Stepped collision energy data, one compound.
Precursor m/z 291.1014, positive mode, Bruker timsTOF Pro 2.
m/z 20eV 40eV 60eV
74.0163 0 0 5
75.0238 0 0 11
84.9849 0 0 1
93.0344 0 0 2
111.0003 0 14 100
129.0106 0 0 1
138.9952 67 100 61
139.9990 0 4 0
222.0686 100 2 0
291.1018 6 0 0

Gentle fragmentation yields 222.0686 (C12H13ClNO+) as the main ion, while stronger fragmentation makes 111.0003 (C6H4Cl+) the main ion.
Q: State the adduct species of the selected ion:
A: [M+H]+
Q: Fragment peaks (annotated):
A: 222.0686 C12H13ClNO+; 138.9952 C7H4ClO+; 111.0003 C6H4Cl+; 75.0238 C6H3+
Q: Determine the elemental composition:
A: C14H15ClN4O
Q: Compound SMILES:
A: O=C(c1ccccc1Cl)N1CCCC(n2ccnn2)C1
